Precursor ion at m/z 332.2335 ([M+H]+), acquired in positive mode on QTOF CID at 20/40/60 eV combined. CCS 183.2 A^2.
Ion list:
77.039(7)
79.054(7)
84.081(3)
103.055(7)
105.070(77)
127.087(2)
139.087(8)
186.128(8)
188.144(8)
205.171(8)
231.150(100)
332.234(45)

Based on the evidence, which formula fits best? C19H29N3O2
Translate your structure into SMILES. O=C(NCC1CCN(CCc2ccccc2)C1)NCC1(O)CCC1
